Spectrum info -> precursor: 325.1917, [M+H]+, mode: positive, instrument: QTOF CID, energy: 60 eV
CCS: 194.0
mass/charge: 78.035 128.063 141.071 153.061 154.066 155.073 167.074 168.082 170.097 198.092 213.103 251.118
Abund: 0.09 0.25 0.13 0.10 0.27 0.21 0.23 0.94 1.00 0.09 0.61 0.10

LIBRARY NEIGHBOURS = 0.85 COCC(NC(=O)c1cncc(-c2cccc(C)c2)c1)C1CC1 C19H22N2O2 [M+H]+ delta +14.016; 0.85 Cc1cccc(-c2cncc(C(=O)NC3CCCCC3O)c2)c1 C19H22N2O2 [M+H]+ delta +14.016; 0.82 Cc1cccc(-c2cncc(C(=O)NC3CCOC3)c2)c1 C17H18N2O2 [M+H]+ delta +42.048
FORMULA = C20H24N2O2
SMILES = Cc1ccc(-c2cncc(C(=O)NC3CCOC(C)(C)C3)c2)cc1
